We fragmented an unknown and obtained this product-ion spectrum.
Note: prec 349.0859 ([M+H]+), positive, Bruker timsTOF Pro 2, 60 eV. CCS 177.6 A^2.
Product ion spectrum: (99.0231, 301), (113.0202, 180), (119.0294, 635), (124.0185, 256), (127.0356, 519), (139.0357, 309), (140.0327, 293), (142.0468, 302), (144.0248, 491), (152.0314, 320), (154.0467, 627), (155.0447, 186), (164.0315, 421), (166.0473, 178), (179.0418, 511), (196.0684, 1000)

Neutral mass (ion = [M+H]+): 349.0859 - 1.0073 = 348.0786 Da.
Elemental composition C14H10F2N6O3 (+1.1 ppm, RDBE 12), picked from 112 formulas within 10 ppm.
Assigned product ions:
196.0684 C9H8F2N3+, loss of C5H3N3O3
179.0418 C9H5F2N2+, loss of C5H6N4O3
164.0315 C9H4F2N+, loss of C5H7N5O3
144.0248 C9H3FN+, loss of C5H8FN5O3
This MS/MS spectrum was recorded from Cc1[nH]nc(C(=O)Nc2cc(-c3cccc(F)c3F)n[nH]2)c1[N+](=O)[O-], which has the formula C14H10F2N6O3.
